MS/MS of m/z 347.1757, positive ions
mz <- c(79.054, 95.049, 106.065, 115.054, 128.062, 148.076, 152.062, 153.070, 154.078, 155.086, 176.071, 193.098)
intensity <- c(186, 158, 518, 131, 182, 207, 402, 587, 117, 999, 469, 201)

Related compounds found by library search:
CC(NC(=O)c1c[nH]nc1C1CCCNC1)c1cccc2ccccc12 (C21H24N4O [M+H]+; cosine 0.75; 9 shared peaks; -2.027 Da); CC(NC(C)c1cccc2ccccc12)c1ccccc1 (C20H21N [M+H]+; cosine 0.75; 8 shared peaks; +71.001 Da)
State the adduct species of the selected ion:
[M+H]+
Which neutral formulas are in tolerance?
C11H27FN4O5S (-0.6 ppm), C22H22N2O2 (+0.9 ppm), C12H20F2N8O2 (+2.0 ppm), C10H26N4O9 (-4.5 ppm); 27 CHNOPSFCl formulas within 5 ppm
Molecular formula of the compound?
C22H22N2O2
Formula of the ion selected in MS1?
C22H23N2O2+
Putative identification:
PLpro inhibitor
Elucidated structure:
CC(=O)Nc1ccc(C)c(C(=O)NC(C)c2cccc3ccccc23)c1
Instrument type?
Orbitrap ID-X, MSn scans merged into one pseudo-MS2
Which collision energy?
merged NCE 15/20/40/60
